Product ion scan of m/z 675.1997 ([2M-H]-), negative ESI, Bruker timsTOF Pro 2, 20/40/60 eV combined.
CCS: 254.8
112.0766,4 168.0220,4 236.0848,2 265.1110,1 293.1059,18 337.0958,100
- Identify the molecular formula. C16H19ClN2O4
- What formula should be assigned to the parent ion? C32H37Cl2N4O8-
- Proposed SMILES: CNC(=O)C1CCC(C(=O)O)N(C(=O)c2cccc(Cl)c2C)C1
